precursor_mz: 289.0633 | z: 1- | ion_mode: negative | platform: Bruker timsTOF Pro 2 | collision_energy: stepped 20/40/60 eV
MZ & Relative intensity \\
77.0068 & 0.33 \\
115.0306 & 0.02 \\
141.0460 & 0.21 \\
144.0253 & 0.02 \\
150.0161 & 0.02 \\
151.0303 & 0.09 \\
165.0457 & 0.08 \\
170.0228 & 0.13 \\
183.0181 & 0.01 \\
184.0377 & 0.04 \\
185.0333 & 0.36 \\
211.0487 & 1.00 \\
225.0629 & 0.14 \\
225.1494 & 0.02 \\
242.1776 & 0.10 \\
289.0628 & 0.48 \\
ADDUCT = [M-H]-
NEUTRAL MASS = 290.0701
FORMULA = C12H13F3N2OS
FRAGMENTS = 225.0629 C11H8F3N2-; 211.0487 C10H6F3N2-; 185.0333 C8H4F3N2-; 141.0460 C9H5N2-; 77.0068 C2H5OS-
NAME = 3-[(1-methanesulfinylpropan-2-yl)amino]-4-(trifluoromethyl)benzonitrile
SMILES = CC(CS(C)=O)Nc1cc(C#N)ccc1C(F)(F)F
